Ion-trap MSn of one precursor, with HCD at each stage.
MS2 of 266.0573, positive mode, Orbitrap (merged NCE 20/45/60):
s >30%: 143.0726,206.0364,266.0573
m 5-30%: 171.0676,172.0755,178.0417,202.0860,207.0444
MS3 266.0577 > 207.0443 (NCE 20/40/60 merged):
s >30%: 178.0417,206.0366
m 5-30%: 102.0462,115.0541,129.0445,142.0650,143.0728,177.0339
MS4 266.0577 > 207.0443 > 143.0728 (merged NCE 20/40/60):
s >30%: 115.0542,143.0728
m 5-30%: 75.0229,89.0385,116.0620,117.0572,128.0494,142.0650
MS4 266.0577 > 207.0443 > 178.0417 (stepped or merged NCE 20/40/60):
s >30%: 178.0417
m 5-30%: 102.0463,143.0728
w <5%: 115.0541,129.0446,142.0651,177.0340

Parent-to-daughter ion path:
C13H13ClNO3+ -(C2H3O2)-> C11H10ClNO+ -(CHClO)-> C10H9N+
C13H13ClNO3+ -(C2H3O2)-> C11H10ClNO+ -(CHO)-> C10H9ClN+
Adduct	[M+H]+
Formula	C13H12ClNO3
Smiles	COC(=O)C(O)c1c(C)nc2ccccc2c1Cl
